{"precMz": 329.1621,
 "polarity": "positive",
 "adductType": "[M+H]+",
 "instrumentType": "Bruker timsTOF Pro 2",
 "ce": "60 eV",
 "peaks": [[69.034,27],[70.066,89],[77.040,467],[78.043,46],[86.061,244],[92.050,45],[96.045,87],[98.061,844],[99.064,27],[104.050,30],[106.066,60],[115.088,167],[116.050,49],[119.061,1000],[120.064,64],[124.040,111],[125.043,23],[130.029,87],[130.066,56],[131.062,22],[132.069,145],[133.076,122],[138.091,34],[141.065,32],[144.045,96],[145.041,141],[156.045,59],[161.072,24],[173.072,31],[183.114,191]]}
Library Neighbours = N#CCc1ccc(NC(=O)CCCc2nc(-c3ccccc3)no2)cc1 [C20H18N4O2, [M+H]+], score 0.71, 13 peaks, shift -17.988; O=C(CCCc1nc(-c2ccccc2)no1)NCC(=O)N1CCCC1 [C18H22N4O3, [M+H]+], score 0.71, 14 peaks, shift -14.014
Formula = C17H20N4O3
Groups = amide; benzene ring; pyrrolidine
Smiles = NC(=O)C1CCN(C(=O)CCCc2nc(-c3ccccc3)no2)C1
